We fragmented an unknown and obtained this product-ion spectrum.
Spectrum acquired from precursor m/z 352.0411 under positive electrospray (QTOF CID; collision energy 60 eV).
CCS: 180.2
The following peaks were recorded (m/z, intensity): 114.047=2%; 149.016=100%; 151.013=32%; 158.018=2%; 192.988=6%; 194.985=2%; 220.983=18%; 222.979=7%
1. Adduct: [M+H]+
2. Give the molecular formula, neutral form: C16H14ClNO4S
3. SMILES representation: O=C(O)C1CN(C(=O)c2ccc(-c3ccc(Cl)cc3)s2)CCO1
4. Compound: 4-[5-(4-chlorophenyl)thiophene-2-carbonyl]morpholine-2-carboxylic acid
